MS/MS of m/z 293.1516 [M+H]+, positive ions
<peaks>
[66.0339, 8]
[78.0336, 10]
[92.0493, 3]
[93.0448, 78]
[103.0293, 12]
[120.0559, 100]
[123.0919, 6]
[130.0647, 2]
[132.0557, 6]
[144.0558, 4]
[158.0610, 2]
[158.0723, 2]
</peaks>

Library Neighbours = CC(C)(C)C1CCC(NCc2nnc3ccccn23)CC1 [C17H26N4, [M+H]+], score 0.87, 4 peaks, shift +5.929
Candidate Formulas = C16H16N6 (+2.3 ppm), C12H21FN2O5 (+3.0 ppm), C12H24N2O4S (-4.6 ppm), C15H26ClFS (+5.3 ppm), C11H22FN4O2P (-7.2 ppm); 23 CHNOPSFCl formulas within 10 ppm
Formula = C16H16N6
Fragments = 132.0557 C7H6N3+; 120.0559 C6H6N3+; 103.0293 C6H3N2+; 93.0448 C5H5N2+; 78.0336 C5H4N+
Smiles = CC(C)C(Nc1ccc(C#N)cn1)c1nnc2ccccn12
Instrument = Bruker timsTOF Pro 2
Collision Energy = 60 eV
Ccs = 172.9
